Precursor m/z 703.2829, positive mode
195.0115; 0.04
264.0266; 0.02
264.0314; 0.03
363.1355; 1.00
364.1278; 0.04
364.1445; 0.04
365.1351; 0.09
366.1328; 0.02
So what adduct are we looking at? [2M+Na]+. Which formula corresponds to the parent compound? C16H24N2O4S. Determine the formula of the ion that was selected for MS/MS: C32H48N4NaO8S2+. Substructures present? sulfone, urea, benzene ring, piperidine. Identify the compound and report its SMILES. CC1CCCCN1C(=O)NCCOc1ccc(S(C)(=O)=O)cc1. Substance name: N-[2-(4-methanesulfonylphenoxy)ethyl]-2-methylpiperidine-1-carboxamide. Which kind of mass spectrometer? Bruker timsTOF Pro 2. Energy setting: 40 eV. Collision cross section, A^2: 245.1.
